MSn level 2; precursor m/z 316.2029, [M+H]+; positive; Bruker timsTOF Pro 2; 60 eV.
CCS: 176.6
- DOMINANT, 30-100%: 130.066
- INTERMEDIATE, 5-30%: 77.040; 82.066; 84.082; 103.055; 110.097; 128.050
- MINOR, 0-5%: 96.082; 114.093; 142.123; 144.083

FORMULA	C18H25N3O2
SMILES	COCCN1CCCC(NC(=O)Cn2ccc3ccccc32)C1
NAME	2-(1H-indol-1-yl)-N-[1-(2-methoxyethyl)piperidin-3-yl]acetamide
